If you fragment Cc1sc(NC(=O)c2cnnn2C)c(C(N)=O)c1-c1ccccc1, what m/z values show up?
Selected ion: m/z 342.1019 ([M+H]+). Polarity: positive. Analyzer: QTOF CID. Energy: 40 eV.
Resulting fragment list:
85.970[47] 154.065[31] 171.027[111] [C11H7S+] 186.038[117] [C11H8NS+] 187.021[59] [C11H7OS+] 198.037[135] [C12H8NS+] 200.028[31] 214.032[310] [C12H8NOS+] 216.048[24] [C12H10NOS+] 228.049[28] [C13H10NOS+] 242.027[1000] [C13H8NO2S+] 325.075[310] [C16H13N4O2S+]
